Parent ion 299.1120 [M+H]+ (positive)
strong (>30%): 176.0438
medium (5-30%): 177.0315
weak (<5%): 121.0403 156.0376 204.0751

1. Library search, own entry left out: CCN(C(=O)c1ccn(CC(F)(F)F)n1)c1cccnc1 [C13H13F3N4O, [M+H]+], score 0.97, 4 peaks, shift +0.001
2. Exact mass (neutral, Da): 298.1041
3. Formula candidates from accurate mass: C13H13F3N4O (+1.9 ppm), C11H18F3N2O2P (-3.6 ppm), C12H23FO3S2 (-8.5 ppm); 38 CHNOPSFCl formulas within 10 ppm
4. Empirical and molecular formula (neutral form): C13H13F3N4O
5. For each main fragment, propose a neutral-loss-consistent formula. 204.0751 C8H9F3N3+; 176.0438 C6H5F3N3+
6. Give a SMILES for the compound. c1(C(=O)N(CC)c2cccnc2)cc(C(F)(F)F)n(C)n1
7. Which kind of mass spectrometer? Bruker timsTOF Pro 2
8. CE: 40 eV
9. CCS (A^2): 166.9
